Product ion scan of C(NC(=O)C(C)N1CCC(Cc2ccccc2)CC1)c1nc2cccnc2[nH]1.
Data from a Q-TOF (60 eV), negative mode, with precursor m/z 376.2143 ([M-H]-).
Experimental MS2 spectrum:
abundant (> 30 %): m/z 147.0681 [C7H7N4-] 118.0413 [C6H4N3-] 131.0488
less abundant (5–30 %): m/z 145.0518 [C7H5N4-]
low abundance (≤ 5 %): m/z 132.0564 [C7H6N3-] 91.0305
CCS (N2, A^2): 194.8
